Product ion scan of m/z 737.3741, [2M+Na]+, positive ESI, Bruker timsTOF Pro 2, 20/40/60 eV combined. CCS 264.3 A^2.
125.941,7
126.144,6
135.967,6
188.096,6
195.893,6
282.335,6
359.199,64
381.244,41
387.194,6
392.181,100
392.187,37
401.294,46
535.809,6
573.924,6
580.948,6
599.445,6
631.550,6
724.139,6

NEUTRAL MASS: 357.1913
FORMULA: C17H23N7O2
RDBE: 10
